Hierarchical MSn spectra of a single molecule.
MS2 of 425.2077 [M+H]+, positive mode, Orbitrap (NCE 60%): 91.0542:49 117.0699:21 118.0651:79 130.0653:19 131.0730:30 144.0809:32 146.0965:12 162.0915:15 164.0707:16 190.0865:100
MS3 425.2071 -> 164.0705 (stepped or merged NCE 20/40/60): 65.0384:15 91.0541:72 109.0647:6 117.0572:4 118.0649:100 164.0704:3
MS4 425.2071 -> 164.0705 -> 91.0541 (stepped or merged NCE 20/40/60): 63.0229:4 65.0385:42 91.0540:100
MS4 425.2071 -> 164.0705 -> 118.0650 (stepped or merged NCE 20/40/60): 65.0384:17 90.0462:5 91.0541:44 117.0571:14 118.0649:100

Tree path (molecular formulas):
C24H29N2O5+ -(C15H19NO3)-> C9H10NO2+ -(C2H3NO2)-> C7H7+
C24H29N2O5+ -(C15H19NO3)-> C9H10NO2+ -(CH2O2)-> C8H8N+
{"formula": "C24H28N2O5", "name": "benazepril", "smiles": "CCOC(=O)C(CCc1ccccc1)NC1CCc2ccccc2N(CC(=O)O)C1=O"}
